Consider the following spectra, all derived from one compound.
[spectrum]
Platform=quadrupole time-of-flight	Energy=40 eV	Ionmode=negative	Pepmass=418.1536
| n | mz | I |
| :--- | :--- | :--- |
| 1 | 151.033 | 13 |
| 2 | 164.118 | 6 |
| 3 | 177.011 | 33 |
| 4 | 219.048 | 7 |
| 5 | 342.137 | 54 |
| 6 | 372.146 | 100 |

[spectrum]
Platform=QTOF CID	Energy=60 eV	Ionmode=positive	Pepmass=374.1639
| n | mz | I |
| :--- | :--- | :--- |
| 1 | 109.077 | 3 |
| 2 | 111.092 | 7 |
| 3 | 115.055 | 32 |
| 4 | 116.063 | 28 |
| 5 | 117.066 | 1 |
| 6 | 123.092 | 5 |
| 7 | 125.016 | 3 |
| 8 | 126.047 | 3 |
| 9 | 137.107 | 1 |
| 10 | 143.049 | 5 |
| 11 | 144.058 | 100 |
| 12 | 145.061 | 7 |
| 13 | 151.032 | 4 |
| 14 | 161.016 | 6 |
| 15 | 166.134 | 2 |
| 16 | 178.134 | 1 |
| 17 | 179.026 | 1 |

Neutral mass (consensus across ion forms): 373.1554 from 418.1536 as [M+HCOO]-; 373.1566 from 374.1639 as [M+H]+
1. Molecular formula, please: C20H24ClN3O2
2. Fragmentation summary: from the [M+H]+ precursor, 161.016 C10H6Cl+, 123.092 C7H11N2+, 116.063 C9H8+, 115.055 C9H7+, 111.092 C6H11N2+
3. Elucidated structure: Cc1nn(C)c(C)c1C1OCCC1NC(=O)C1CC1c1ccc(Cl)cc1
